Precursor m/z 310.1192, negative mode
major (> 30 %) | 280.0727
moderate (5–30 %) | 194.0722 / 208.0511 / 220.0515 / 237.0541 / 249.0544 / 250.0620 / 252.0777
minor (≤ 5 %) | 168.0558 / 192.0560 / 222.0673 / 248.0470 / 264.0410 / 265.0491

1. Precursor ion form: [M-H]-
2. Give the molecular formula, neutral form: C17H17N3O3
3. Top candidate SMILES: COc1cc(Nc2ncnc3ccccc23)cc(OC)c1OC
4. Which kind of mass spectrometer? Orbitrap ID-X
5. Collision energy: NCE 60
